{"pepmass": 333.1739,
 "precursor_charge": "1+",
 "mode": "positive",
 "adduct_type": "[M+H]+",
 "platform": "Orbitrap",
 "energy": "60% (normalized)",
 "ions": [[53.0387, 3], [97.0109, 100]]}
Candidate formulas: C17H24N4OS (-1.4 ppm), C14H22F2N4O3 (+1.9 ppm), C16H28O5S (+2.6 ppm), C19H25ClN2O (+3.3 ppm); 19 CHNOPSFCl formulas within 5 ppm
Empirical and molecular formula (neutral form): C17H24N4OS
Interpreted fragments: 97.0109 C5H5S+; 53.0387 C4H5+
Translate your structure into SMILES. Cc1cc(C(=O)NCC2CCN(Cc3cccs3)CC2)n(C)n1
